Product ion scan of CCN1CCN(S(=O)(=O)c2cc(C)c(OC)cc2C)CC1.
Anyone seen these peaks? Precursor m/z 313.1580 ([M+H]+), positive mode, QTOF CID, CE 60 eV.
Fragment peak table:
Large [>30%]: [103.0547 [C8H7+] 99.0922 [C5H11N2+] 91.0548 [C7H7+] 79.0548 [C6H7+] 77.0393 [C6H5+] 72.0815 [C4H10N+]]
Medium [5-30%]: [135.0807 [C9H11O+] 120.0575 [C8H8O+]]
